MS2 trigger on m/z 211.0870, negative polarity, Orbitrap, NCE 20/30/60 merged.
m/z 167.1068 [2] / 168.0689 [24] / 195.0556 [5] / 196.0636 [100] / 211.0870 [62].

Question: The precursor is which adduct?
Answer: [M-H]-
Question: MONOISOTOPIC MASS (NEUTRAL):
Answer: 212.0950
Question: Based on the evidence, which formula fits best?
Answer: C13H12N2O
Question: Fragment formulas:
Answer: 196.0636 C12H8N2O-; 195.0556 C12H7N2O-; 168.0689 C11H8N2-
Question: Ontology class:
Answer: Harmala alkaloids
Question: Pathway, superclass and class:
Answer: Alkaloids > Tryptophan alkaloids > Carboline alkaloids
Question: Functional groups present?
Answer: methoxy, benzene ring, pyridine, indole
Question: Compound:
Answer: Harmine
Question: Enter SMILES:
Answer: COc1ccc2c(c1)[nH]c1c(C)nccc12
Question: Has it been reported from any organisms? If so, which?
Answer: Peganum harmala, Passiflora incarnata, Peganum nigellastrum, among others
